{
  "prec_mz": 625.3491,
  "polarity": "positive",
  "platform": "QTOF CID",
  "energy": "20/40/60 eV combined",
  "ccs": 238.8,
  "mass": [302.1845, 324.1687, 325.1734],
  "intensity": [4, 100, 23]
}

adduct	[2M+Na]+
formula	C17H23N3O2
fragments	324.1687 C17H23N3NaO2+
